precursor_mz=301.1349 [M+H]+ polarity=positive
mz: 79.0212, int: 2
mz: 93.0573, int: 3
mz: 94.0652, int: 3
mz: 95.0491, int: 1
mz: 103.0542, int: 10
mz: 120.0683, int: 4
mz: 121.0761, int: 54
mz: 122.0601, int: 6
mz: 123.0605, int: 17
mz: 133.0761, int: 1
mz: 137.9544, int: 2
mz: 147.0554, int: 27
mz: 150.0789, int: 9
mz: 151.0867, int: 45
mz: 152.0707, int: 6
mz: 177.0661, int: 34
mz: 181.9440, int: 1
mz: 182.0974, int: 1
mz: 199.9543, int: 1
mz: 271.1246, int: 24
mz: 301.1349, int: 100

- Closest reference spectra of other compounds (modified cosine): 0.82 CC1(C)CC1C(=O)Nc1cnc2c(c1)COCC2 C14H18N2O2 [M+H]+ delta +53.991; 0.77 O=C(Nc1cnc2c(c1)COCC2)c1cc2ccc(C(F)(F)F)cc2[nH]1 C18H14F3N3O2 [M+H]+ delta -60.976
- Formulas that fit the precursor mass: C17H17FN2O2 (+0.7 ppm), C18H21O2P (-1.0 ppm), C10H25N2O4PS (+1.2 ppm), C14H18F2N2O3 (-3.1 ppm); 18 CHNOPSFCl formulas within 5 ppm
- Formula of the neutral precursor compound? C17H17FN2O2
- Molecular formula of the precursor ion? C17H18FN2O2+
- Fragmentation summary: 271.1246 C16H16FN2O+, 177.0661 C9H9N2O2+, 151.0867 C8H11N2O+, 150.0789 C8H10N2O+, 147.0554 C8H7N2O+, 123.0605 C8H8F+, 121.0761 C7H9N2+, 103.0542 C8H7+
- Give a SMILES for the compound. CC(C(=O)Nc1cnc2c(c1)COCC2)c1cccc(F)c1
- Which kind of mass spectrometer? Orbitrap ID-X
- Collision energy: stepped or merged NCE 20/45/60
